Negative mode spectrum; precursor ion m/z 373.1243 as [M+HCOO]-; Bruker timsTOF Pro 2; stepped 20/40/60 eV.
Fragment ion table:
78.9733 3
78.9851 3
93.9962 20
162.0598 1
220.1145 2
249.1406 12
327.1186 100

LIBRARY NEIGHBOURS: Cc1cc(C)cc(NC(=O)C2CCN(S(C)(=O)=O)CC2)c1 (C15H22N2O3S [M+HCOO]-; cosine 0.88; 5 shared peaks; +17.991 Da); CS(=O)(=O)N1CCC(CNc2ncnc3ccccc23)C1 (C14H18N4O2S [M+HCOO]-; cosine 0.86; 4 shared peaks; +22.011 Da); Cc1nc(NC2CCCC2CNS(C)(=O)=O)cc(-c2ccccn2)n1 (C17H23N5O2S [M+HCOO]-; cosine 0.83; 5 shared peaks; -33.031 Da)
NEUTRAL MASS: 328.1257
FORMULA: C15H21FN2O3S
PRECURSOR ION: C16H22FN2O5S-
FRAGMENTS: 327.1186 C15H20FN2O3S-; 249.1406 C14H18FN2O-; 93.9962 CH4NO2S-
NAME: N-[(3-fluoro-4-methylphenyl)methyl]-1-methanesulfonylpiperidine-4-carboxamide
SMILES: Cc1ccc(CNC(=O)C2CCN(S(C)(=O)=O)CC2)cc1F
